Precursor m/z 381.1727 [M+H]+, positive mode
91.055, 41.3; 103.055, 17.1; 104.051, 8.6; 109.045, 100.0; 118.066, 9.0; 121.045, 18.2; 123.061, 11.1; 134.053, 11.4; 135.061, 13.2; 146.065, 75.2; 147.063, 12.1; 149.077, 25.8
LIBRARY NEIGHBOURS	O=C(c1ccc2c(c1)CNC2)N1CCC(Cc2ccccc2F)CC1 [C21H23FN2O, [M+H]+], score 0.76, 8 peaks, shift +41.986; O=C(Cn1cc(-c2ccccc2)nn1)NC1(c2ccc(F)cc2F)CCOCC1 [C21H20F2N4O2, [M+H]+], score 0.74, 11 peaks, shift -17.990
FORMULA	C21H21FN4O2
FRAGMENTS	149.077 C10H10F+; 121.045 C8H6F+; 109.045 C7H6F+
RDBE	13
GROUPS	amide; benzene ring; aryl fluoride
SMILES	O=C(Cn1cc(-c2ccccc2)nn1)NC1(c2cccc(F)c2)CCOCC1
INSTRUMENT	Bruker timsTOF Pro 2
COLLISION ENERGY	60 eV
CCS	196.3
